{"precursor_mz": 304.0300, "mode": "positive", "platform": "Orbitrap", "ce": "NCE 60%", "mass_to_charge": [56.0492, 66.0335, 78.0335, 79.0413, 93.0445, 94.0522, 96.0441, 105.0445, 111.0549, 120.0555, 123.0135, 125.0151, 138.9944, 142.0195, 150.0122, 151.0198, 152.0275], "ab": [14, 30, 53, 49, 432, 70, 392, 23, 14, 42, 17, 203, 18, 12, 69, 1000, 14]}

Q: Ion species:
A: [M+H]+
Q: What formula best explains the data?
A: C14H10ClN3OS
Q: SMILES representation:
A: O=C(CSc1nnc2ccccn12)c1ccc(Cl)cc1
